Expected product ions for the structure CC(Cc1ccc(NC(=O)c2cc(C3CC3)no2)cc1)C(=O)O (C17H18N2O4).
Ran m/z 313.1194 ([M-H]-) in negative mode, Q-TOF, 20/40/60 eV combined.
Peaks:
#mass;relative abundance
160.077;7
202.087;3
204.067;100
213.067;12
227.083;4
228.091;2
313.120;62
